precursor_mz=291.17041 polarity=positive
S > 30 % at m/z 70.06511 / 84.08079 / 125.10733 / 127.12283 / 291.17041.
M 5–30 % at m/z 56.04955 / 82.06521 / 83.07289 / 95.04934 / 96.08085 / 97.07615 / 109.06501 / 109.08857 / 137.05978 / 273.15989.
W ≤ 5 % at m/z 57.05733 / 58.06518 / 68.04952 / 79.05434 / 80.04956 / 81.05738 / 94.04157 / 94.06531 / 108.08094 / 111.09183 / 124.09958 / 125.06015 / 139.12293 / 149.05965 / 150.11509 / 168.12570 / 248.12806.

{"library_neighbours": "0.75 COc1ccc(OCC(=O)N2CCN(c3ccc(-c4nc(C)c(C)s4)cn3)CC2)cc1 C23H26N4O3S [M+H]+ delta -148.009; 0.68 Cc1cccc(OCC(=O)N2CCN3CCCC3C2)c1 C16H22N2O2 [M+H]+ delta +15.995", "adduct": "[M+H]+", "formula": "C16H22N2O3", "rdbe": "7", "groups": "amide; methoxy; tertiary amine; benzene ring; piperazine; pyrrolidine", "smiles": "COc1ccc(OCC(=O)N2CCN3CCCC3C2)cc1", "instrument": "Orbitrap ID-X", "collision_energy": "stepped or merged NCE 20/30/60"}
